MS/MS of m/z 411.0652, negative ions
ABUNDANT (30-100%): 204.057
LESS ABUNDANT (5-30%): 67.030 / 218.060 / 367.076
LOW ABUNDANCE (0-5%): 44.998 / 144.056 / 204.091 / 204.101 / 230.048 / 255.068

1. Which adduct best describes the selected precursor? [M-H]-
2. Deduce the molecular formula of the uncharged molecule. C20H14ClFN4O3
3. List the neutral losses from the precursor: CO2 (carbon dioxide) to 367.076
4. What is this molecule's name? 7-(4-CHLOROPHENYL)-3-[(4-FLUOROPHENYL)CARBAMOYL]-4H,7H-PYRAZOLO[1,5-A]PYRIMIDINE-5-CARBOXYLIC ACID
5. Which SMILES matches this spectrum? O=C(O)C1=CC(c2ccc(Cl)cc2)n2ncc(C(=O)Nc3ccc(F)cc3)c2N1
6. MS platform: Orbitrap ID-X
7. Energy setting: NCE 30
